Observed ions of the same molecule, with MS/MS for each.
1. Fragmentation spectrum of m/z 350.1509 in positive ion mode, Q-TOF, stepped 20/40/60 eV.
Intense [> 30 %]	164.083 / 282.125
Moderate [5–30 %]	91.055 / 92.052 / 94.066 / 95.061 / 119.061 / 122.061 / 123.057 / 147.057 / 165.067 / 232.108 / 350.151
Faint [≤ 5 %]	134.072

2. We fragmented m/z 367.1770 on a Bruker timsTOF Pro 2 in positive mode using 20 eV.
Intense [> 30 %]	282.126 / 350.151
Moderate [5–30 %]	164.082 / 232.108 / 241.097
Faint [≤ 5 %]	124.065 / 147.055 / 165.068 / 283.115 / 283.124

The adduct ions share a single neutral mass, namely 349.1436 from 350.1509 as [M+H]+; 349.1432 from 367.1770 as [M+NH4]+.
{"formula": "C20H19N3O3", "fragments": "from the [M+H]+ precursor, 282.125 C16H16N3O2+; 232.108 C12H14N3O2+; 164.083 C8H10N3O+; 147.057 C8H7N2O+; 91.055 C7H7+", "smiles": "O=C(Cc1ccccc1)Nc1ccc(OCc2noc(C3CC3)n2)cc1"}
